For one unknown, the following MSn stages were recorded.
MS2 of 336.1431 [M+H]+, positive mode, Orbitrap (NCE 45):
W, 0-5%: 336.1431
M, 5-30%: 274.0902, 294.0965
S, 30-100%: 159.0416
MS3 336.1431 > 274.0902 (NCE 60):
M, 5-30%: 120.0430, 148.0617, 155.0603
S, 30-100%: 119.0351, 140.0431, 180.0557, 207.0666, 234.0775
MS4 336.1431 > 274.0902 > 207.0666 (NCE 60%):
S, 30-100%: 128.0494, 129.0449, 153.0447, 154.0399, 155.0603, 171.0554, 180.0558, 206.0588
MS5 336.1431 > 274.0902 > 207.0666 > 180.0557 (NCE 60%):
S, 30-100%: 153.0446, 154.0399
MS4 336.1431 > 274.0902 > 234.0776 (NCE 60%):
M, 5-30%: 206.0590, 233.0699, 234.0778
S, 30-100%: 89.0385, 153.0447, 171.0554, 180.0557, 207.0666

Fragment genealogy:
C16H17F3N5+ -(C3H7F)-> C13H10F2N5+ -(CH3F2N)-> C12H7N4+ -(CHN)-> C11H6N3+
C16H17F3N5+ -(C3H7F)-> C13H10F2N5+ -(F2H2)-> C13H8N5+
- Give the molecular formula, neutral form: C16H16F3N5
- Translate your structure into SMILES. CC(C)n1cnc2c(NCc3cccc(C(F)(F)F)c3)ncnc21
- What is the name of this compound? Longdaysin
